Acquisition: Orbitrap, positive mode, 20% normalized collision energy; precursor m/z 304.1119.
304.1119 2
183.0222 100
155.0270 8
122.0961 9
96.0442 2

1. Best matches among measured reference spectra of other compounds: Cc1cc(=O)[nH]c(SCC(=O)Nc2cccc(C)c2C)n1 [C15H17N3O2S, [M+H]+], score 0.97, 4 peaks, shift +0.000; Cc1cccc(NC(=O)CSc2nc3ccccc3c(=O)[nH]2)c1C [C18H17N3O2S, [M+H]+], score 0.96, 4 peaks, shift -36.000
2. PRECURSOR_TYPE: [M+H]+
3. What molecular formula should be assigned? C15H17N3O2S
4. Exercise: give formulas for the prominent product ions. 183.0222 C7H7N2O2S+; 155.0270 C6H7N2OS+; 122.0961 C8H12N+
5. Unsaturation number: 9
6. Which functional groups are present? amide, thioether, benzene ring, pyrimidine
7. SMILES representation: Cc1ccc(C)c(NC(=O)CSc2nc(=O)cc(C)[nH]2)c1
